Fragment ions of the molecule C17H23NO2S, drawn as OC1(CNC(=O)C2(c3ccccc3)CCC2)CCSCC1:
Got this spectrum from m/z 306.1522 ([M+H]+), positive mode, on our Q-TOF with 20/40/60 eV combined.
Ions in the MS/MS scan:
1) m=77.038;h=8 (C6H5+)
2) m=79.054;h=6 (C6H7+)
3) m=91.054;h=36 (C7H7+)
4) m=103.054;h=36 (C8H7+)
5) m=113.042;h=13 (C6H9S+)
6) m=115.054;h=3 (C9H7+)
7) m=116.062;h=8 (C9H8+)
8) m=117.069;h=3 (C9H9+)
9) m=129.070;h=6 (C10H9+)
10) m=131.086;h=100 (C10H11+)
11) m=288.142;h=44 (C17H22NOS+)
CCS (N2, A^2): 172.9
